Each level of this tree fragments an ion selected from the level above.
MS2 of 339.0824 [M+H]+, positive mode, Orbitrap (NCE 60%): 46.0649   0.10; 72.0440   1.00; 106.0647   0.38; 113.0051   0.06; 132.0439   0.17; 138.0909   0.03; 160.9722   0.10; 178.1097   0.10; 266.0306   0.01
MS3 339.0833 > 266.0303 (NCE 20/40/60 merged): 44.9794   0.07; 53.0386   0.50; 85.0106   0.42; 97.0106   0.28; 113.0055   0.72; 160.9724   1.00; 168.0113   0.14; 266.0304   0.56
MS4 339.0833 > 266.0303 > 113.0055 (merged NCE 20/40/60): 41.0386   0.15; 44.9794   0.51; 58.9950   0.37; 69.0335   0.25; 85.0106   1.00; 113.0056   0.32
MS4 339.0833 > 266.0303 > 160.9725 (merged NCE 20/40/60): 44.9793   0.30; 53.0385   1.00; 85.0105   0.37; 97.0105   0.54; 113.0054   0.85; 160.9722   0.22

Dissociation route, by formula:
C15H19N2O3S2+ -(C3H7NO)-> C12H12NO2S2+ -(C7H7N)-> C5H5O2S2+
FORMULA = C15H18N2O3S2
SMILES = Cc1ccc(S(=O)(=O)Nc2ccc(CC(=O)N(C)C)cc2)s1
